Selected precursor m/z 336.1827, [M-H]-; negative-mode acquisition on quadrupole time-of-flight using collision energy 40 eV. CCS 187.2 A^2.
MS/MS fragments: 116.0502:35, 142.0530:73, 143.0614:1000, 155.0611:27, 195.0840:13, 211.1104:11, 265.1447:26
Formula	C19H23N5O
Smiles	CCNC(=O)c1cc(NCc2cn(C)nc2CC)nc2ccccc12
